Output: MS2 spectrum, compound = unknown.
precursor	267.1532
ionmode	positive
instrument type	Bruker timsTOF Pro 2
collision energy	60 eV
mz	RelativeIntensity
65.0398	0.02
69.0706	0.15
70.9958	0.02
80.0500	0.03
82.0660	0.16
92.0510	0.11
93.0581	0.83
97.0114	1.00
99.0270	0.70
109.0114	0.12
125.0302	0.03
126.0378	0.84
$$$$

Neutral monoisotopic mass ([M+H]+): 267.1532 - 1.0073 = 266.1459 Da
10 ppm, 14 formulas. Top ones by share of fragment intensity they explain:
C14H22N2OS +2.4 ppm, 100%
C9H17F3N6 -2.8 ppm, 30%
C11H20F2N2O3 +6.5 ppm, 79%
C7H19FN8S +8.2 ppm, 94%
Since C14H22N2OS explains more fragment intensity than any rival, it was chosen (+2.4 ppm, RDBE 5).
Working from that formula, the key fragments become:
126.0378 C6H8NS+, loss of C8H15NO
99.0270 C5H7S+, loss of C9H16N2O
97.0114 C5H5S+, loss of C9H18N2O
93.0581 C6H7N+, loss of C8H16NOS
82.0660 C5H8N+, loss of C9H15NOS
Fragment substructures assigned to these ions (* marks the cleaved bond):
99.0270 *C(*)c1ccsc1
97.0114 *C(*)c1ccsc1
Annotation: c1cc(C(CNC(=O)C2CCCC2)N(C)C)cs1, C14H22N2OS
